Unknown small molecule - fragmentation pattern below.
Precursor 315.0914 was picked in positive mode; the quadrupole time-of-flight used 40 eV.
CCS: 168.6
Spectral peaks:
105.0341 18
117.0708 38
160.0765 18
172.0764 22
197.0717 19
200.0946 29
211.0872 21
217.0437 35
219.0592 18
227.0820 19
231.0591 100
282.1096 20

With [M+H]+ as the ion type, we get M = 315.0914 - 1.0073 = 314.0841.
65 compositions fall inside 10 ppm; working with C15H14N4O2S (+1.2 ppm; RDBE 11).
Interpreting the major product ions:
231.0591 C12H11N2OS+, loss of C3H4N2O
219.0592 C11H11N2OS+, loss of C4H4N2O
217.0437 C11H9N2OS+, loss of C4H6N2O
Fragments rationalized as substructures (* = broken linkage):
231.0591 *CSc1nc(=O)c(C)c(-c2ccccc2)[nH]1
219.0592 *Sc1nc(=O)c(C)c(-c2ccccc2)[nH]1
217.0437 *Sc1nc(=O)c(C)c(-c2ccccc2)[nH]1
The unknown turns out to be 5-methyl-2-{[(5-methyl-1,3,4-oxadiazol-2-yl)methyl]sulfanyl}-6-phenyl-1,4-dihydropyrimidin-4-one; its formula is C15H14N4O2S and its SMILES is c1cccc(-c2[nH]c(SCc3nnc(C)o3)nc(=O)c2C)c1.
